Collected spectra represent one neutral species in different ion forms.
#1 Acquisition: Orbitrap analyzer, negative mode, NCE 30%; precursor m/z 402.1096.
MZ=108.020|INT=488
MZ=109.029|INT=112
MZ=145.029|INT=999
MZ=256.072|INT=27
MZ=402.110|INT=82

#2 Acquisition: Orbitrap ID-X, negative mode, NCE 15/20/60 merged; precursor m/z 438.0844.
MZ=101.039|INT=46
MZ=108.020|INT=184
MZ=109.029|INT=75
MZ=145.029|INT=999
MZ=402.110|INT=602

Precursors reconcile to 403.1169 from 402.1096 as [M-H]-, 403.1150 from 438.0844 as [M+Cl]-.
- Molecular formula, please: C22H17N3O5
- Determine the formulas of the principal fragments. from the [M-H]- precursor, 109.029 C6H5O2-, 108.020 C4H2N3O-
- In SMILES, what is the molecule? O=C(Nc1cnn(CC2COc3ccccc3O2)c1)c1cc(=O)c2ccccc2o1
